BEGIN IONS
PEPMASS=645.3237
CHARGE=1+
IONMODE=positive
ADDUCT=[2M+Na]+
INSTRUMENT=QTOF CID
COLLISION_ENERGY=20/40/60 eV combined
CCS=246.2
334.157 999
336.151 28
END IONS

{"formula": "C15H25N3O2S", "precursor_ion": "C30H50N6NaO4S2+"}
